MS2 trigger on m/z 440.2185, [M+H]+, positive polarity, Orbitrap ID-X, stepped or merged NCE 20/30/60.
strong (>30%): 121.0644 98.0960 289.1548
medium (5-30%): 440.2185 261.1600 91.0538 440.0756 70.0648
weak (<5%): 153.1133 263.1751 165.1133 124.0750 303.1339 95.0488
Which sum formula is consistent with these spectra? C24H29N3O5
Annotation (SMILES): COc1cccc(CNC(=O)C2(C)CCCN(C(=O)Nc3ccc4c(c3)OCCO4)C2)c1
Proposed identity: N1-(2,3-DIHYDRO-1,4-BENZODIOXIN-6-YL)-N3-[(3-METHOXYPHENYL)METHYL]-3-METHYLPIPERIDINE-1,3-DICARBOXAMIDE
